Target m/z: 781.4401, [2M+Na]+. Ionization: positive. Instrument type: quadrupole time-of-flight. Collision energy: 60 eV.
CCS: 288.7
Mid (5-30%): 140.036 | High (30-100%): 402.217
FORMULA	C23H29N3O2
PRECURSOR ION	C46H58N6NaO4+
